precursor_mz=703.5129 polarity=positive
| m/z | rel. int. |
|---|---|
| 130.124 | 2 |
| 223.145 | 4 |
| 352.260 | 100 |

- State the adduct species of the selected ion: [2M+H]+
- MONOISOTOPIC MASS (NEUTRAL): 351.2522
- Formula: C19H33N3O3
- Identify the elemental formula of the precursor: C38H67N6O6+
- Top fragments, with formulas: 352.260 C19H34N3O3+, 223.145 C12H19N2O2+
- Assigned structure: CC(C)OC1(C)CC1NC(=O)NC1CCC(C(=O)N2CCCCC2)C1
- MS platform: Bruker timsTOF Pro 2
- Which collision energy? 20 eV
- CCS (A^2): 288.2
